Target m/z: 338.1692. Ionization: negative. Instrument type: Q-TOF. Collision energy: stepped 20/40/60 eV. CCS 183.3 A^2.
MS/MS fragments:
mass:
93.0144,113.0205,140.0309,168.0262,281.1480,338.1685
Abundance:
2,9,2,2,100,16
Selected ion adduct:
[M-H]-
Provide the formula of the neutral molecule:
C17H23F2N3O2
Please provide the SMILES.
CNC(=O)C(NC(=O)CN1CCC(C)CC1)c1ccc(F)c(F)c1
